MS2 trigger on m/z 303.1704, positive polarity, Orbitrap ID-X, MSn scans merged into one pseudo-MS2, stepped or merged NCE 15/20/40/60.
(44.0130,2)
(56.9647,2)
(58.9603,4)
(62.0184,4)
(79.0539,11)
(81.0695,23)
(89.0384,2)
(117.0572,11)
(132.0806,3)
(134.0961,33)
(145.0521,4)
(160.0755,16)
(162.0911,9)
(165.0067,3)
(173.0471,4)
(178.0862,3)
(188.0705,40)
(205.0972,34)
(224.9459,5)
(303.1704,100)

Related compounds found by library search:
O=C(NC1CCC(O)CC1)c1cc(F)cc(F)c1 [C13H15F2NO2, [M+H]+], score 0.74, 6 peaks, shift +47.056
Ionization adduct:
[M+H]+
Formula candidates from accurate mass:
C17H22N2O3 (+0.3 ppm), C10H22N8OS (-2.0 ppm), C12H25F3N2OS (-2.8 ppm), C13H26F3O2P (+2.9 ppm), C14H23FN2O4 (-3.5 ppm); 12 CHNOPSFCl formulas within 5 ppm
Proposed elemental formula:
C17H22N2O3
Fragment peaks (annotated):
205.0972 C11H13N2O2+; 188.0705 C11H10NO2+; 134.0961 C9H12N+
Calculate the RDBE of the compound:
8
Write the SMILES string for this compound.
CC1(C)C(=O)Nc2ccc(C(=O)NC3CCC(O)CC3)cc21
